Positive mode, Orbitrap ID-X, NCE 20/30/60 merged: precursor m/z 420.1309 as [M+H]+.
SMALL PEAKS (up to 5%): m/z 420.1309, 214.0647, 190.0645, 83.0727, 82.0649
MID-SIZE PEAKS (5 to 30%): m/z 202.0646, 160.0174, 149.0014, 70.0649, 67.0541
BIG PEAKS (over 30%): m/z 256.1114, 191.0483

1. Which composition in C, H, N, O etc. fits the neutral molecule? C16H20F3N5O3S
2. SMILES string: O=S(=O)(c1cn(C(C)C)cn1)N1CCC(Oc2nccc(C(F)(F)F)n2)CC1
